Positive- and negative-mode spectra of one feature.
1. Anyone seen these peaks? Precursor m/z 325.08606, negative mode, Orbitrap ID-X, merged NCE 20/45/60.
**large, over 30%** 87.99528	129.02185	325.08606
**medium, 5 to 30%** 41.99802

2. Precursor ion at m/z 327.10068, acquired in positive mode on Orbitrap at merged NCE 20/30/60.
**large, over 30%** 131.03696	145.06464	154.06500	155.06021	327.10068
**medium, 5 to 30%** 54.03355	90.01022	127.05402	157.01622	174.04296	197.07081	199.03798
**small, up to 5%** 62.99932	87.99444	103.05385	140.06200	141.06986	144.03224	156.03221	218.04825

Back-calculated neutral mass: 326.0933 from 325.08606 as [M-H]-; 326.0934 from 327.10068 as [M+H]+.
1. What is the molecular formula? C17H15ClN4O
2. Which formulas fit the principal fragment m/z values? from the [M-H]- precursor, 129.02185 C5H6ClN2-; 41.99802 CNO-
3. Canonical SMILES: c1(C)nn(C)c(C(=O)NN=Cc2cccc3ccccc23)c1Cl
